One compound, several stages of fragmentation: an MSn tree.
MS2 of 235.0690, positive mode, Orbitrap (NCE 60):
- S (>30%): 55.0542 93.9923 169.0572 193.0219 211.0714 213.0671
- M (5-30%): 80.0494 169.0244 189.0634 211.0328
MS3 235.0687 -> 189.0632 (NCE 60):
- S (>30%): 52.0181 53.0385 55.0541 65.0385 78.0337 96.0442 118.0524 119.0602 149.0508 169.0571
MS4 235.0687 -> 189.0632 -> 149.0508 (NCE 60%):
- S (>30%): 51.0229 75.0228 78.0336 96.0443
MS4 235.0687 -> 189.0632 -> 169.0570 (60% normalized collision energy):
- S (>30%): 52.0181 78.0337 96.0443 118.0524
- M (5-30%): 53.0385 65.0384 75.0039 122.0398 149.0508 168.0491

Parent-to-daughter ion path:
C9H10F3N2O2+ -(CH2O2)-> C8H8F3N2+ -(F2H2)-> C8H6FN2+
C9H10F3N2O2+ -(CH2O2)-> C8H8F3N2+ -(FH)-> C8H7F2N2+
Adduct: [M+H]+
Formula: C9H9F3N2O2
Smiles: O=C(O)c1c(C(F)(F)F)nc2n1CCCC2
